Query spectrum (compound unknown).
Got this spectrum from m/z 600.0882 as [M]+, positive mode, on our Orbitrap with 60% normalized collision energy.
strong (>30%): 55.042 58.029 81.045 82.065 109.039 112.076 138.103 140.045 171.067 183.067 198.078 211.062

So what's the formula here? C24H24BrClN9O3+
Inferred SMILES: Cn1cnc([N+](=O)[O-])c1C[N+](C)(C)CC=CC(=O)Nc1cc2c(Nc3ccc(Cl)c(Br)c3)ncnc2cn1
Which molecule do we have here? Tarloxotinib
